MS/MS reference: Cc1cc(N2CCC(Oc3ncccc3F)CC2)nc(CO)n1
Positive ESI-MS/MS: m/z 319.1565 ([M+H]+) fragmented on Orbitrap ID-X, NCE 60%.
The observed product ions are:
42.0338	3	C2H4N+
55.0542	4	C4H7+
66.0337	16	C4H4N+
80.0494	7	C5H6N+
82.0650	100	C5H8N+
93.0446	37	C5H5N2+
107.0603	19	C6H7N2+
114.0349	6	C5H5FNO+
122.0712	4	C6H8N3+
124.0631	4	C6H8N2O+
134.0713	3	C7H8N3+
148.0869	4	C8H10N3+
152.0817	93	C7H10N3O+
153.0896	4	C7H11N3O+
164.0819	3	C8H10N3O+
176.1184	4	C10H14N3+
178.0976	3	C9H12N3O+
188.1183	4	C11H14N3+
206.1289	20	C11H16N3O+
